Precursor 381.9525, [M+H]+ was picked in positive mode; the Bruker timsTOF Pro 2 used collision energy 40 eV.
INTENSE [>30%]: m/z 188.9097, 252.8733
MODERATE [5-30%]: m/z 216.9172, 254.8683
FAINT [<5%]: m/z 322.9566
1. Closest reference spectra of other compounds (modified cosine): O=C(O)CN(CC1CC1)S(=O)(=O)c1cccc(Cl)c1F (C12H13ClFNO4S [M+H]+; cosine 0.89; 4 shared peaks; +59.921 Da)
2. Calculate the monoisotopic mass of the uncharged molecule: 380.9437
3. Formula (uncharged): C12H13BrClNO4S
4. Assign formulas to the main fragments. 252.8733 C6H3BrClO2S+; 188.9097 C6H3BrCl+
5. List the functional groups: carboxylic acid; sulfonamide; benzene ring; piperidine; aryl chloride; aryl bromide
6. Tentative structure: O=C(O)C1CCCN(S(=O)(=O)c2cc(Cl)ccc2Br)C1
7. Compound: 1-(2-bromo-5-chlorobenzenesulfonyl)piperidine-3-carboxylic acid
